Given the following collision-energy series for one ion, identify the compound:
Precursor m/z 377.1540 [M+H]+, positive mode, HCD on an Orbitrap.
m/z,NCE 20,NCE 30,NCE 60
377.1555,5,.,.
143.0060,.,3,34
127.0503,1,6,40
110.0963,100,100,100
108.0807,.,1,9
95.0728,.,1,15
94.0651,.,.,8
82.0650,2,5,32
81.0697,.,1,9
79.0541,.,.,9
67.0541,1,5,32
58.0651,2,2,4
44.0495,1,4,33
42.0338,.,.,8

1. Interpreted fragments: 143.0060 C7H5ClF+, 110.0963 C7H12N+, 82.0650 C5H8N+, 67.0541 C5H7+, 44.0495 C2H6N+
2. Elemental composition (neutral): C19H22ClFN4O
3. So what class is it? Carboxylic acid derivatives
4. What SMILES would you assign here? CN1CC2C(C1)C2CN(Cc1ccc(F)c(Cl)c1)C(=O)c1cn(C)cn1
